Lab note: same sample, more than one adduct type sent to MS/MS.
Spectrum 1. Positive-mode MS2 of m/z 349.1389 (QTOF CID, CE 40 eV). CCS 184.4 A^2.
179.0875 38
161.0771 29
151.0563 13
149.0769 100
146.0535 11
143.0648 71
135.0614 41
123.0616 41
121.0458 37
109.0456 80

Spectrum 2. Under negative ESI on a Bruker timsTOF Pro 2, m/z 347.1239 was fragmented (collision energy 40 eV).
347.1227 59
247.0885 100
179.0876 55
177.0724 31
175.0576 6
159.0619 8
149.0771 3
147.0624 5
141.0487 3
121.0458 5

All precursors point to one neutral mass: 348.1316 from 349.1389 as [M+H]+, 348.1312 from 347.1239 as [M-H]-.
Formula	C18H21FN2O2S
Fragments	from the [M+H]+ precursor, 179.0875 C11H12FO+; 149.0769 C10H10F+; 135.0614 C9H8F+; 123.0616 C8H8F+; 109.0456 C7H6F+
Smiles	CC(C)c1cnc(NC(=O)C2(c3ccc(F)cc3)CCOCC2)s1
